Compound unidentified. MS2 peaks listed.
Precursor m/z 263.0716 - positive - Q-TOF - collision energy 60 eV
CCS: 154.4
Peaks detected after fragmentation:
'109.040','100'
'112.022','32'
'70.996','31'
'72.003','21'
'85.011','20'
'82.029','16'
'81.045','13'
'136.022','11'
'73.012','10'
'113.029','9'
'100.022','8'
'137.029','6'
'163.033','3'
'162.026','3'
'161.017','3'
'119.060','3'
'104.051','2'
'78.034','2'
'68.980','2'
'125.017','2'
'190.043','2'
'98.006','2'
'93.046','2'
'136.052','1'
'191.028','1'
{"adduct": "[M+H]+", "formula": "C10H10N6OS", "smiles": "Cc1cnc(Cn2nnc3c(cnn3C)c2=O)s1"}
